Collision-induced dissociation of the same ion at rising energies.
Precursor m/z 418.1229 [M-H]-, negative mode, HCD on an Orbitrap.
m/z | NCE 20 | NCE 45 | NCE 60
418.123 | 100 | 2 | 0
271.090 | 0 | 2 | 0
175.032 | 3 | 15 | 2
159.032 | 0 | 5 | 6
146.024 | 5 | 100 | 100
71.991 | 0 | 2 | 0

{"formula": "C23H21N3O3S", "name": "2-(1,3-dioxo-1,3-dihydro-2H-isoindol-2-yl)-4-methyl-N-(4-phenyl-1,3-thiazol-2-yl)pentanamide", "smiles": "CC(C)CC(C(=O)Nc1nc(-c2ccccc2)cs1)N1C(=O)c2ccccc2C1=O"}
